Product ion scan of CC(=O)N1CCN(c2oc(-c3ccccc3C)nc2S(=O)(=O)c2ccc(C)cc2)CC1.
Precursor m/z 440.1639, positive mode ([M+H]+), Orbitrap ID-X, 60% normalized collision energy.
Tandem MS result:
mz: [119.049, 139.021, 126.078, 91.054, 124.086, 84.068, 112.075, 158.060]
rel_int: [100, 71, 44, 38, 28, 27, 18, 16]
